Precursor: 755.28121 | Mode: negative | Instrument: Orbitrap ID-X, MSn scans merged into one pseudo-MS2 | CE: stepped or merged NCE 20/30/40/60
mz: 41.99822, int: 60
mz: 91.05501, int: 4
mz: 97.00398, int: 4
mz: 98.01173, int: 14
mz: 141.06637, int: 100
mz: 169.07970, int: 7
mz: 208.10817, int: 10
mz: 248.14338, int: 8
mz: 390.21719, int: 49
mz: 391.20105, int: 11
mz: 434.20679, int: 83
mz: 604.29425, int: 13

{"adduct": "[M+Cl]-", "formula": "C37H48N6O5S2", "class": "Organic acids and derivatives > Carboxylic acids and derivatives > Amino acids, peptides, and analogues", "smiles": "CC(C)c1nc(CN(C)C(=O)NC(C(=O)NC(Cc2ccccc2)CC(O)C(Cc2ccccc2)NC(=O)OCc2cncs2)C(C)C)cs1", "name": "ritonavir"}
